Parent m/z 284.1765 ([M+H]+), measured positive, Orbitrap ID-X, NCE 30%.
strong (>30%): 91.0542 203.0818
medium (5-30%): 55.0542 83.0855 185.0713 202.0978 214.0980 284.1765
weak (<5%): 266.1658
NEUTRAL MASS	283.1685
FORMULA	C17H21N3O
FRAGMENTS	202.0978 C11H12N3O+, 185.0713 C11H9N2O+, 91.0542 C7H7+, 83.0855 C6H11+, 55.0542 C4H7+
SMILES	C1CN(C(=O)c2ccn(Cc3ccccc3)n2)C(C)(C)C1
